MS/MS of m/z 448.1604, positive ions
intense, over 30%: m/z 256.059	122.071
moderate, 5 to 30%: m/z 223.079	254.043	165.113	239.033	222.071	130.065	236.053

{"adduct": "[M+H]+", "candidate_formulas": "C22H25NO9 (+0.4 ppm), C24H22FN5OS (+0.5 ppm), C16H26N5O8P (+2.7 ppm), C14H28F6N3O2PS (-2.9 ppm), C16H26F4N3O5P (-3.3 ppm); 108 CHNOPSFCl formulas within 5 ppm", "formula": "C24H22FN5OS", "precursor_ion": "C24H23FN5OS+", "diagnostic_ions": "130.065 = indolylmethyl (quinolinium)", "smiles": "O=C(Cc1c(Sc2cccc(F)c2)[nH]c2ccccc12)N1CCN(c2ncccn2)CC1", "name": "2-{2-[(3-FLUOROPHENYL)SULFANYL]-1H-INDOL-3-YL}-1-[4-(PYRIMIDIN-2-YL)PIPERAZIN-1-YL]ETHAN-1-ONE", "instrument": "Orbitrap ID-X", "collision_energy": "60% (normalized)"}
